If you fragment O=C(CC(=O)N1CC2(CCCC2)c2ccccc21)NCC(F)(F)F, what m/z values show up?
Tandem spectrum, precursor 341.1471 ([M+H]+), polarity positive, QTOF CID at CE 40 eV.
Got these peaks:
intense (>30%): [134.0605; 158.0602; 200.1074]
moderate (5-30%): [67.0543; 79.0544; 81.0699; 106.0653; 130.0655; 132.0448; 144.0443; 146.0606; 156.0810; 162.0552; 172.1123; 174.0552; 174.1284; 182.0967; 242.1177]
faint (<5%): [126.0167; 323.1360]
CCS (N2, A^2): 179.1
